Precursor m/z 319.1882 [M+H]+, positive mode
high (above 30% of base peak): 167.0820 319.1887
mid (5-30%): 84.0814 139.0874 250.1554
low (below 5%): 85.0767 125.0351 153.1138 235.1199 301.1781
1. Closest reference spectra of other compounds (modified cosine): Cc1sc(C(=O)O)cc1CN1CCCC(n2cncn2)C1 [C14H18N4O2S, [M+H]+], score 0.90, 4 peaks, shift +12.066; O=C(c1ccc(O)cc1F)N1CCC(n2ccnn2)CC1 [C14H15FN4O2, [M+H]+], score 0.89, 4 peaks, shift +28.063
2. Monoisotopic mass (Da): 318.1804
3. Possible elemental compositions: C15H22N6O2 (+1.6 ppm), C14H26N2O6 (+5.8 ppm), C12H26N6O2S (-9.0 ppm); 24 CHNOPSFCl formulas within 10 ppm
4. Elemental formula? C15H22N6O2
5. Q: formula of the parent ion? C15H23N6O2+
6. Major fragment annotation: 250.1554 C13H20N3O2+; 167.0820 C8H11N2O2+; 139.0874 C7H11N2O+; 84.0814 C5H10N+
7. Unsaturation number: 8
8. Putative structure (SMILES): CCCc1noc(CCC(=O)N2CCCC(n3cncn3)C2)n1
9. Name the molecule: 3-(3-propyl-1,2,4-oxadiazol-5-yl)-1-[3-(1H-1,2,4-triazol-1-yl)piperidin-1-yl]propan-1-one
10. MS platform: Bruker timsTOF Pro 2
11. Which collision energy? 20 eV
12. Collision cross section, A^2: 169.4
